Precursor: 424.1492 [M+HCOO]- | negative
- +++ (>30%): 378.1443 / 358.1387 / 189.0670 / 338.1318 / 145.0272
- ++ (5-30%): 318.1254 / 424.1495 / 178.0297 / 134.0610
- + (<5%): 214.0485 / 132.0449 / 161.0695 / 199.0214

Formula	C19H20F3N3O2
Fragments	378.1443 C19H19F3N3O2-, 214.0485 C10H7F3NO-, 189.0670 C10H9N2O2-, 145.0272 C7H4F3-, 134.0610 C8H8NO-
Smiles	CNC(=O)c1ccc(CNC(=O)NC(C)c2ccc(C(F)(F)F)cc2)cc1
Name	N-methyl-4-[({[(1R)-1-[4-(trifluoromethyl)phenyl]ethyl]carbamoyl}amino)methyl]benzamide
Instrument	Bruker timsTOF Pro 2
Collision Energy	20/40/60 eV combined
Ccs	198.4
